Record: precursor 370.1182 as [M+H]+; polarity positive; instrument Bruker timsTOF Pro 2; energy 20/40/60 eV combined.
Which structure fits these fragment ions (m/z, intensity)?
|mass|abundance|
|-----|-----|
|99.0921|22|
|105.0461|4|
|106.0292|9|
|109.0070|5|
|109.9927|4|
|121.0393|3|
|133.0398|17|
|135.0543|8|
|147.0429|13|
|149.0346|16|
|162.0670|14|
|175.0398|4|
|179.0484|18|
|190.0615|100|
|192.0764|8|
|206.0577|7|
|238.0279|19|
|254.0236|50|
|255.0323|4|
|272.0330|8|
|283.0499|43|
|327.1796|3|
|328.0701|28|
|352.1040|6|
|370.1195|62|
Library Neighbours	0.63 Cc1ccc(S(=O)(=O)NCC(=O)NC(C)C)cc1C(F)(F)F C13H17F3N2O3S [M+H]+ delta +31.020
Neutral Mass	369.1107
Formula	C14H19N5O5S
Rdbe	8
Name	2-{1,3-dimethyl-2,4-dioxo-1H,2H,3H,4H-pyrido[2,3-d]pyrimidine-6-sulfonamido}-N-(propan-2-yl)acetamide
Smiles	CC(C)NC(=O)CNS(=O)(=O)c1cnc2c(c1)c(=O)n(C)c(=O)n2C
